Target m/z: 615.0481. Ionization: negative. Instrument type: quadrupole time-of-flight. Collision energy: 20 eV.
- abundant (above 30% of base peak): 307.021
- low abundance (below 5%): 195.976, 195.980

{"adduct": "[2M-H]-", "formula": "C10H8ClF3N4O2", "smiles": "Cn1nc(Cn2cc(C(F)(F)F)cc(Cl)c2=O)[nH]c1=O"}
